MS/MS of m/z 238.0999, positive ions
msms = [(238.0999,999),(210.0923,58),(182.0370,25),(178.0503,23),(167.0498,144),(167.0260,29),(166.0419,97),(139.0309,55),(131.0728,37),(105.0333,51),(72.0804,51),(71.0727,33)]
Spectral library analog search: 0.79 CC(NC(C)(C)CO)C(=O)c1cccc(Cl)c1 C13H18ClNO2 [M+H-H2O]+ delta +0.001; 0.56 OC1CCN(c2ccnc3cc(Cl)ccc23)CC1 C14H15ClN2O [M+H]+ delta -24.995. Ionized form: [M+H-H2O]+. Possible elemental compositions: C6H18ClN7S (-0.4 ppm), C9H19FNO4P (-1.5 ppm), C13H18ClNO2 (+2.3 ppm), C9H11F2N7 (-4.7 ppm); 9 CHNOPSFCl formulas within 5 ppm. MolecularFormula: C13H18ClNO2. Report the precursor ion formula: C13H17ClNO+. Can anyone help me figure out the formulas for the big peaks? 166.0419 C9H9ClN+; 139.0309 C8H8Cl+; 105.0333 C7H5O+. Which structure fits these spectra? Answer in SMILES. CC1NC(C)(C)COC1(O)c1cccc(Cl)c1. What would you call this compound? Radafaxine. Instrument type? Orbitrap ID-X. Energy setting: 20% (normalized).
